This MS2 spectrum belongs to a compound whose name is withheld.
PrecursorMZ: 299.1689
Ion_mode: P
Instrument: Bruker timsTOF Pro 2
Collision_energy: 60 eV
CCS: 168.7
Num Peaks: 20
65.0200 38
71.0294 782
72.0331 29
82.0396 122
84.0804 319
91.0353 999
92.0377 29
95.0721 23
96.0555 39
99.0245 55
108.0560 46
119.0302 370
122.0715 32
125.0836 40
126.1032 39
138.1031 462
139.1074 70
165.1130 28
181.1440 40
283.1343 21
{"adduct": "[M+H]+", "neutral_mass": "298.1605", "precursor_ion": "C14H21F2N4O+", "fragments": "138.1031 C7H12N3+; 119.0302 C5H5F2O+; 91.0353 C4H5F2+; 84.0804 C5H10N+; 71.0294 C4H4F+", "formula": "C14H20F2N4O", "rdbe": "6", "groups": "amide", "name": "3-tert-butyl-7-[(1S,2S)-2-(difluoromethyl)cyclopropanecarbonyl]-5H,6H,7H,8H-[1,2,4]triazolo[4,3-a]pyrazine", "smiles": "CC(C)(C)c1nnc2n1CCN(C(=O)C1CC1C(F)F)C2"}
